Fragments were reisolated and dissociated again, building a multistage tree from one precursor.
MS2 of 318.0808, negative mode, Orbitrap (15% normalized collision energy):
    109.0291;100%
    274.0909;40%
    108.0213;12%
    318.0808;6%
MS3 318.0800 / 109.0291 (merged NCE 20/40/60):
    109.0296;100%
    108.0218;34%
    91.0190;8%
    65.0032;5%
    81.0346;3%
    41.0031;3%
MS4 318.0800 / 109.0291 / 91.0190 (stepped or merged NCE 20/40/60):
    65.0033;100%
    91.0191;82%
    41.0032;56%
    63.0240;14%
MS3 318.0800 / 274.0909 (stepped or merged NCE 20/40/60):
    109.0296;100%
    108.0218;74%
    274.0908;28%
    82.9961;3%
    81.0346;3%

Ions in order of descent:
C16H16NO4S-, minus C10H11NO2S gives C6H5O2-, minus H2O gives C6H3O-
C16H16NO4S-, minus CO2 gives C15H16NO2S-
Adduct	[M-H]-
Formula	C16H17NO4S
Smiles	CN(CC1COc2ccccc2O1)C(C(=O)O)c1ccsc1
